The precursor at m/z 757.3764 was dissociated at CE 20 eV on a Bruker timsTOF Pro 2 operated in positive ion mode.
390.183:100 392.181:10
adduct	[2M+Na]+
formula	C18H29N3O3S
precursor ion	C36H58N6NaO6S2+
